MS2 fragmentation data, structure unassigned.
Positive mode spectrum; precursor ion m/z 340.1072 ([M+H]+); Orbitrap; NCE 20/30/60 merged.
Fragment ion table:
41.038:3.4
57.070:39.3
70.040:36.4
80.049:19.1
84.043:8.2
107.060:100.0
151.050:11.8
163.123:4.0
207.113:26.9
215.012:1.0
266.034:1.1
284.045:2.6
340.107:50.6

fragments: 84.043 C2H4N4+, 70.040 C2H4N3+, 57.070 C4H9+, 41.038 C3H5+
formula: C13H17N5O4S
smiles: c1(NC(=O)OCCCC)ccc(S(=O)(=O)Nn2cnnc2)cc1
